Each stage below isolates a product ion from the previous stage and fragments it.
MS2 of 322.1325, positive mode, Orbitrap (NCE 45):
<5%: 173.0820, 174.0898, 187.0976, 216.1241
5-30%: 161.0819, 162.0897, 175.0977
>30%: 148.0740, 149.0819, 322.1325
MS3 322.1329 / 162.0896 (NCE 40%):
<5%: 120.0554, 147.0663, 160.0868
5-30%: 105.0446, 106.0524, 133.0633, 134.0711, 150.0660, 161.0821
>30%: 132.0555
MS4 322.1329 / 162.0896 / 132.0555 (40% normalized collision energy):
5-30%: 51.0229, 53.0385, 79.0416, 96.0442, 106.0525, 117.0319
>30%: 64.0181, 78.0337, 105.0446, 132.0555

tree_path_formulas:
C14H20N5O2S+, minus C6H10NO2S gives C8H10N4+, minus CH4N gives C7H6N3+
ADDUCT	[M+H]+
FORMULA	C14H19N5O2S
SMILES	Cn1ccc2c(N3CCN(S(=O)(=O)C4CC4)CC3)ncnc21
